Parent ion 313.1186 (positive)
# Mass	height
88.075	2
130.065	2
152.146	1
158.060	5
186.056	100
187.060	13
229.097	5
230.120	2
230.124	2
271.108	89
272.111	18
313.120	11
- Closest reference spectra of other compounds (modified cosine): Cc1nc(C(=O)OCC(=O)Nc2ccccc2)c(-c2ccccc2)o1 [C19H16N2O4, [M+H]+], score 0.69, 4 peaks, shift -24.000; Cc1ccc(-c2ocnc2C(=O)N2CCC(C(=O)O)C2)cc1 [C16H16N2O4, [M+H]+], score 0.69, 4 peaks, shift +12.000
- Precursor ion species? [M+H-NH3]+
- Possible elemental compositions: C17H25ClFNS (-0.5 ppm), C17H19N3O4 (+1.0 ppm), C10H25ClN5O3P (-1.5 ppm), C15H24NO5P (-4.1 ppm), C12H25F2N3OS2 (-8.6 ppm); 47 CHNOPSFCl formulas within 10 ppm
- Based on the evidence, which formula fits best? C17H19N3O4
- Looking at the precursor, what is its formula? C17H17N2O4+
- Which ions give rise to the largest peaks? 271.108 C15H15N2O3+; 229.097 C13H13N2O2+; 186.056 C11H8NO2+; 158.060 C10H8NO+
- Which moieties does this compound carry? amide; benzene ring; morpholine
- Identify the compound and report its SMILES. Cc1nc(-c2ccccc2)oc1C(=O)N1CCOCC1CC(N)=O
- Identity: 2-[4-(4-methyl-2-phenyl-1,3-oxazole-5-carbonyl)morpholin-3-yl]acetamide
- Which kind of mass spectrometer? Bruker timsTOF Pro 2
- Which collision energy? 20 eV
- CCS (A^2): 170.7
